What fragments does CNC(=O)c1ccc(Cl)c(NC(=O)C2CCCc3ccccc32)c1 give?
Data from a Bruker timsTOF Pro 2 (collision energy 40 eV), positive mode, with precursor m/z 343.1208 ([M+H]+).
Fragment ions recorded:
91.0549	11
128.0271	6
129.0707	4
131.0864	100
146.0244	8
248.1084	4
276.1027	12
312.0797	3
